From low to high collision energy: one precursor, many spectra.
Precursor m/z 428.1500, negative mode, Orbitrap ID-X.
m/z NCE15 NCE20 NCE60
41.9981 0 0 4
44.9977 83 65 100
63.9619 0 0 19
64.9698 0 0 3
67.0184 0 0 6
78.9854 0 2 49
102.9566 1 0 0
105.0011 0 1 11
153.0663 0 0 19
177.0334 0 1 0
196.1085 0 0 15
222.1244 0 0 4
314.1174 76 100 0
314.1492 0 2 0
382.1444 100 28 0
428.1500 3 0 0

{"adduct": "[M+HCOO]-", "fragments": "382.1444 C17H24N3O5S-, 314.1174 C13H20N3O4S-, 196.1085 C9H14N3O2-, 153.0663 C7H9N2O2-, 105.0011 C3H5O2S-, 78.9854 CH3O2S-, 63.9619 O2S-", "formula": "C17H25N3O5S", "smiles": "O=C(NCCN1CCS(=O)(=O)CC1)C1CCCCN1C(=O)c1ccco1"}
